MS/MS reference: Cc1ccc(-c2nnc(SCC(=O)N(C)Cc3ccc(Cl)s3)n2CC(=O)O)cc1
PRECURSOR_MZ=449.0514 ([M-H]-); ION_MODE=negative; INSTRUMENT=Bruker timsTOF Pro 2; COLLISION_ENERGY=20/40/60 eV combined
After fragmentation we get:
pico m/z 97.0117, int. 6 "C5H5S-"; pico m/z 123.0154, int. 6 "C6H5NS-"; pico m/z 124.0229, int. 100 "C6H6NS-"; pico m/z 172.0883, int. 11 "C10H10N3-"; pico m/z 190.0440, int. 5 "C9H8N3S-"; pico m/z 195.9897, int. 41 "C8H6NOS2-"; pico m/z 204.0605, int. 88 "C10H10N3S-"; pico m/z 216.0612, int. 5; pico m/z 231.9663, int. 12 "C8H7ClNOS2-"; pico m/z 244.0556, int. 24 "C12H10N3OS-"; pico m/z 369.0852, int. 90 "C18H17N4OS2-"; pico m/z 449.0529, int. 37 "C19H18ClN4O3S2-"
CCS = 206.1
